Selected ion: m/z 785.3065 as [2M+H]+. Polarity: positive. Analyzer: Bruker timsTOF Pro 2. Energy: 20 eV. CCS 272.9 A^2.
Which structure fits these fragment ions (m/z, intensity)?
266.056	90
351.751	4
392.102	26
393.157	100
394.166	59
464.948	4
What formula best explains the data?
C20H25ClN2O4
